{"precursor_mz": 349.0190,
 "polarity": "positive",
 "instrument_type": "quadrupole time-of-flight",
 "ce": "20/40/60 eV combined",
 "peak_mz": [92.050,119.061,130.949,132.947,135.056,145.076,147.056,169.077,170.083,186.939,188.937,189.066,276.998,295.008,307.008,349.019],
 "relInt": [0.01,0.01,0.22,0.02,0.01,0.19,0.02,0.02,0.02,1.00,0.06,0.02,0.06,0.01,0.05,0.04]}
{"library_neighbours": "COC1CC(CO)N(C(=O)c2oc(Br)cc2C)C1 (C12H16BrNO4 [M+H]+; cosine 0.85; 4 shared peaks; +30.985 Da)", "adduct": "[M+H]+", "formula": "C15H13BrN2O3", "fragments": "186.939 C6H4BrO2+; 145.076 C9H9N2+; 130.949 C4H4Br+", "rdbe": "10", "name": "5-(5-bromo-3-methylfuran-2-carbonyl)-2,3,4,5-tetrahydro-1H-1,5-benzodiazepin-2-one", "smiles": "Cc1cc(Br)oc1C(=O)N1CCC(=O)Nc2ccccc21"}
